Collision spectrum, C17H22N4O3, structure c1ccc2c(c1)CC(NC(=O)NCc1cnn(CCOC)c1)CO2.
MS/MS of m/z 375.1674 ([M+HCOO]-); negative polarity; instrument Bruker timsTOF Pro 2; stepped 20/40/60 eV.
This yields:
Abundant (over 30%)	329.161 [C17H21N4O3-]
Less abundant (5 to 30%)	197.105 [C8H13N4O2-], 148.077 [C9H10NO-]
Low abundance (up to 5%)	375.170
Ion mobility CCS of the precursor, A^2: 195.4
